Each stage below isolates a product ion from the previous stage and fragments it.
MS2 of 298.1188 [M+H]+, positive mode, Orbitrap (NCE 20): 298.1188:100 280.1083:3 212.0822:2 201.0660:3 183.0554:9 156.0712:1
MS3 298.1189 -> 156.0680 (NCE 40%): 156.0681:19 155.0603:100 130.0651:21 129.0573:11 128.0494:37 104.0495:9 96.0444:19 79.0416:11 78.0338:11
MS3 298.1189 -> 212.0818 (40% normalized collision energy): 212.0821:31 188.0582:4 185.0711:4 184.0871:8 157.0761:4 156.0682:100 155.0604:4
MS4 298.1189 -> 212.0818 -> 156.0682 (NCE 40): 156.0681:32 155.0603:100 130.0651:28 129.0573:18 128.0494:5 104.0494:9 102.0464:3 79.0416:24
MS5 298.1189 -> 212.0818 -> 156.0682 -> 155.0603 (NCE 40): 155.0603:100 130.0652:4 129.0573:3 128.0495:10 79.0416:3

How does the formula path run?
C16H16N3O3+ -(C6H8NO3)-> C10H8N2+
C16H16N3O3+ -(C4H6O2)-> C12H10N3O+ -(C2H2NO)-> C10H8N2+ -(H)-> C10H7N2+
formula	C16H15N3O3
smiles	O=C(NCC1(C(=O)O)CC1)c1ccc(-c2ccccn2)nc1
